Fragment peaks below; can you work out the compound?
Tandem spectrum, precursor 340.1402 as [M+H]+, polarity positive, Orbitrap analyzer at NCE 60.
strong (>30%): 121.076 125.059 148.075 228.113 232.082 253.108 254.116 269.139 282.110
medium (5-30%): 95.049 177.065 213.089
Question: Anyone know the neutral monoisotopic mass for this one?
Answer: 339.1331
Question: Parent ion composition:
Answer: C17H18N5O3+
Question: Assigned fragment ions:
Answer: 232.082 C10H10N5O2+; 95.049 C6H7O+
Question: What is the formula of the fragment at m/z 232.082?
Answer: C10H10N5O2+
Question: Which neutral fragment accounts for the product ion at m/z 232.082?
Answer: C7H8O
Question: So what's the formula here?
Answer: C17H17N5O3
Question: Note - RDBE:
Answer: 12
Question: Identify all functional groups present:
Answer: methoxy, benzene ring, imidazole, pyrimidine
Question: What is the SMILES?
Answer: COc1cccc(-n2c(C)c(C)n3c4c(=O)[nH]c(=O)n(C)c4nc23)c1
